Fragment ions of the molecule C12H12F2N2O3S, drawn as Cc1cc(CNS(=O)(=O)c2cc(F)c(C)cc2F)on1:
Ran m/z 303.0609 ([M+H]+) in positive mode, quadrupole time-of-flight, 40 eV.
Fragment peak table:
ProductMz,abundance,label
127.036,100,C7H5F2+
190.998,52,C7H5F2O2S+
143.031,42,
111.056,38,C5H7N2O+
96.044,35,C5H6NO+
155.042,16,
115.035,13,C6H5F2+
83.060,9,C4H7N2+
